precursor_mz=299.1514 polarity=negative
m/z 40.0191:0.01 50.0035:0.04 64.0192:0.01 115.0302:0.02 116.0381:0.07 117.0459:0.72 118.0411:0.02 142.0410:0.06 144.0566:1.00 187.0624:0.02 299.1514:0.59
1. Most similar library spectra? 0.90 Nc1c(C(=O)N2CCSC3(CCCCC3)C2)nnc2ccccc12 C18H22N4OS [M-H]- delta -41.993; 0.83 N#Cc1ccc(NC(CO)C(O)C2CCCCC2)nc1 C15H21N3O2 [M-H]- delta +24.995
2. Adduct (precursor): [M-H]-
3. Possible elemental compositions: C16H20N4O2 (+0.2 ppm), C8H24N6O4S (+2.3 ppm), C11H21ClN8 (+3.0 ppm); 13 CHNOPSFCl formulas within 5 ppm
4. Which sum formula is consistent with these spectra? C16H20N4O2
5. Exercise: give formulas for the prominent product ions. 144.0566 C8H6N3-, 142.0410 C8H4N3-, 117.0459 C7H5N2-, 116.0381 C7H4N2-, 50.0035 C3N-
6. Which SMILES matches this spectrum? O=C(NC1CCC(CO)CC1)c1ccc(-c2cn[nH]c2)cn1
7. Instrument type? Orbitrap ID-X, MSn scans merged into one pseudo-MS2
8. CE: merged NCE 20/40/60
